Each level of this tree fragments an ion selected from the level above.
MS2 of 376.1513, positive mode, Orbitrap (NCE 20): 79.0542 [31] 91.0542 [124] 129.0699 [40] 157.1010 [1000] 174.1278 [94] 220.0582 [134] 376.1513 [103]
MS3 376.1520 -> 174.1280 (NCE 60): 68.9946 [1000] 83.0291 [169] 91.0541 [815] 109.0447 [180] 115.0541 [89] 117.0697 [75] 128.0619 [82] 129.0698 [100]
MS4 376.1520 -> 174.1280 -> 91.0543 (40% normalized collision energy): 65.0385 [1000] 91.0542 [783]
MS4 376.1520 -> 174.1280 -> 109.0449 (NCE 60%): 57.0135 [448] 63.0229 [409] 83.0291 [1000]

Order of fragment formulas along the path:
C21H21F3NO2+ -(C9H5F3O2)-> C12H16N+ -(C5H9N)-> C7H7+
Q: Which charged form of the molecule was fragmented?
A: [M+H-H2O]+
Q: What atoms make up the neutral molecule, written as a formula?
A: C21H22F3NO3
Q: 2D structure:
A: O=C(Cc1ccc(OC(F)(F)F)cc1)NC1CCC(O)(c2ccccc2)CC1
